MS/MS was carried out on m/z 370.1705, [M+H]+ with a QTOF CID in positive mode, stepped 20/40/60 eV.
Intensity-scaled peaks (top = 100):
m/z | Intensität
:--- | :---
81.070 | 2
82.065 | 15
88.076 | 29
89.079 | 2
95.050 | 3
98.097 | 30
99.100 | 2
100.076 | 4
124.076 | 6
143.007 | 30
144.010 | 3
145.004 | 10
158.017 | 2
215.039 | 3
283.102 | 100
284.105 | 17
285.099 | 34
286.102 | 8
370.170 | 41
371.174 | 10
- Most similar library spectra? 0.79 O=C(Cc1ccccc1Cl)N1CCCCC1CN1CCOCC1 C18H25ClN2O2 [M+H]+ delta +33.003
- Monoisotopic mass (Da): 369.1619
- what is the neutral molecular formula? C18H25ClFN3O2
- What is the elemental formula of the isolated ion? C18H26ClFN3O2+
- What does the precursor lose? C4H9NO (morpholine) to 283.102
- Diagnostic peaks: 100.076 = methylene-morpholinium
- Structure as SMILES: CC1(N2CCOCC2)CCN(C(=O)NCc2ccc(Cl)cc2F)CC1
